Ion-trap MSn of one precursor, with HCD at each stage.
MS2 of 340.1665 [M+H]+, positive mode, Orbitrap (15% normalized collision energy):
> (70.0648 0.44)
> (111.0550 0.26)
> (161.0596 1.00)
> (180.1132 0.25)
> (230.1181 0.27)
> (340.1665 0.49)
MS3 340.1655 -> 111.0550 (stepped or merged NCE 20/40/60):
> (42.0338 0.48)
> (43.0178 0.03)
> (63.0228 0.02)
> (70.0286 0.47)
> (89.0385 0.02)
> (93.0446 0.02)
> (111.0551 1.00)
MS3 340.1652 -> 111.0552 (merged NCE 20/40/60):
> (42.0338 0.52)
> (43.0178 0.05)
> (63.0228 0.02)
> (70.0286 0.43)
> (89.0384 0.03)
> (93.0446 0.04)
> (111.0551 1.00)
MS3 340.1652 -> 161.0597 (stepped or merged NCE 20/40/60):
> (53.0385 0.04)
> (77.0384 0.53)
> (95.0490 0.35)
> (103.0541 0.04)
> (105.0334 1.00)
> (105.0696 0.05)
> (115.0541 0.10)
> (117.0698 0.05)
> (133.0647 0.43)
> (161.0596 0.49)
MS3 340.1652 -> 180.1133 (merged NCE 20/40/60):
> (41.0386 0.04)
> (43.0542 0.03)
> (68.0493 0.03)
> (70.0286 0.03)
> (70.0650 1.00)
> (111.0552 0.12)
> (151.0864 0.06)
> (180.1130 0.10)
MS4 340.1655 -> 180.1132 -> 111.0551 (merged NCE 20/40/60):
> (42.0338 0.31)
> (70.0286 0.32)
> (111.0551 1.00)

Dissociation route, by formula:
C19H22N3O3+ -(C14H15NO2)-> C5H7N2O+
C19H22N3O3+ -(C14H15NO2)-> C5H7N2O+
C19H22N3O3+ -(C9H13N3O)-> C10H9O2+
C19H22N3O3+ -(C10H8O2)-> C9H14N3O+ -(C4H7N)-> C5H7N2O+
formula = C19H21N3O3
smiles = Cc1nccc(OC2CCN(C(=O)CCC(=O)c3ccccc3)C2)n1
